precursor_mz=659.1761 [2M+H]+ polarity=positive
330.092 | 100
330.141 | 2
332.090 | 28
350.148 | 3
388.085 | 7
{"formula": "C15H17ClFNO4", "instrument": "Bruker timsTOF Pro 2", "collision_energy": "20 eV", "ccs": "242.1"}
